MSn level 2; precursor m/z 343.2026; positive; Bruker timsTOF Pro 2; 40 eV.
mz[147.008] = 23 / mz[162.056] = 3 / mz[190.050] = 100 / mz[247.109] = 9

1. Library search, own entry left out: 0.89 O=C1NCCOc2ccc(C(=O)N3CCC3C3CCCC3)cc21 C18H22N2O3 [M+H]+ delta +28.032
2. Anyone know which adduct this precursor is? [M+H]+
3. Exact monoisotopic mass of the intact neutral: 342.1943
4. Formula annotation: C20H26N2O3
5. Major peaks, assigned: 247.109 C13H15N2O3+, 190.050 C10H8NO3+, 162.056 C9H8NO2+, 147.008 C8H3O3+
6. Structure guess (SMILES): N(CC=C)(CC1CCCCC1)C(=O)c1ccc2c(c1)C(=O)NCCO2
